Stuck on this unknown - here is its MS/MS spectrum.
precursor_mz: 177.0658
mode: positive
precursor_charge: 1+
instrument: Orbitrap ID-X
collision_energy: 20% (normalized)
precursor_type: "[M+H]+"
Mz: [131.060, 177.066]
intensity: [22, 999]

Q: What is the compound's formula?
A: C9H8N2O2
Q: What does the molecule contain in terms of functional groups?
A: carboxylic acid; benzene ring; imidazole
Q: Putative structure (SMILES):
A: O=C(O)Cn1cnc2ccccc21
